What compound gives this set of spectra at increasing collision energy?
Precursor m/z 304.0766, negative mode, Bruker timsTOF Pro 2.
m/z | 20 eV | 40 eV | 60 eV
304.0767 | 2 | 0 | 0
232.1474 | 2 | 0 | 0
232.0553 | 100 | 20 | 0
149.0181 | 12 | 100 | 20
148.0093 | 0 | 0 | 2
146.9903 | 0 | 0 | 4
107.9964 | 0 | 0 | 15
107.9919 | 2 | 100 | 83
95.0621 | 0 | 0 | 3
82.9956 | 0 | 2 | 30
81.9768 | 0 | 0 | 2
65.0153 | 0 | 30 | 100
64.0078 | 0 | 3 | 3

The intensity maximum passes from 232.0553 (C11H10N3OS-) at low energy to 65.0153 (C3HN2-) at high energy.
{"adduct": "[M-H]-", "fragments": "232.0553 C11H10N3OS-, 149.0181 C7H5N2S-, 82.9956 C4H3S-, 65.0153 C3HN2-", "formula": "C14H15N3O3S", "smiles": "O=C(O)CCN(C(=O)c1cc(-c2cccs2)[nH]n1)C1CC1"}
